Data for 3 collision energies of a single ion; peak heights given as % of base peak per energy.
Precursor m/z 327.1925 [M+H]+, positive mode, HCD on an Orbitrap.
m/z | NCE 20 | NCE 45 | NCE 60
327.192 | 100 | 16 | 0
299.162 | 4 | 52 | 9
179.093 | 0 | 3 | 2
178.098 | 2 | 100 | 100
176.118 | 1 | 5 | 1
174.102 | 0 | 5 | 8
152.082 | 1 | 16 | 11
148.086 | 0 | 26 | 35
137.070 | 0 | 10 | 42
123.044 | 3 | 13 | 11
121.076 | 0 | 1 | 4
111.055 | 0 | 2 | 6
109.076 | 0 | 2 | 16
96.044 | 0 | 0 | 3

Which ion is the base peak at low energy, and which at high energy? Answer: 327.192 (C17H23N6O+) and 178.098 (C9H12N3O+), respectively.
FRAGMENTS: 299.162 C15H19N6O+; 178.098 C9H12N3O+; 152.082 C7H10N3O+; 148.086 C8H10N3+; 137.070 C7H9N2O+
FORMULA: C17H22N6O
SMILES: COc1cc(N2CCN(c3cc(C4CCC4)ncn3)CC2)ncn1
NAME: 4-cyclobutyl-6-[4-(6-methoxypyrimidin-4-yl)piperazin-1-yl]pyrimidine
